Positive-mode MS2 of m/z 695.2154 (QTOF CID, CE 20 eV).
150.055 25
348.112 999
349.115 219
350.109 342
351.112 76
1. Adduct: [2M+H]+
2. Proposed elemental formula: C17H18ClN3O3
3. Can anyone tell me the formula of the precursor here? C34H37Cl2N6O6+
4. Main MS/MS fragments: 348.112 C17H19ClN3O3+
5. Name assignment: N-[4-chloro-3-(dimethylcarbamoyl)phenyl]-1,6-dimethyl-2-oxo-1,2-dihydropyridine-3-carboxamide
6. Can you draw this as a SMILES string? Cc1ccc(C(=O)Nc2ccc(Cl)c(C(=O)N(C)C)c2)c(=O)n1C
